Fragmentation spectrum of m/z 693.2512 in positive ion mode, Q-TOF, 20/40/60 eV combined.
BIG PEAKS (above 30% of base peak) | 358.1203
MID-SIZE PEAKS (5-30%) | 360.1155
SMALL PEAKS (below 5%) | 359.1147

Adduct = [2M+Na]+
Formula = C16H21N3O3S
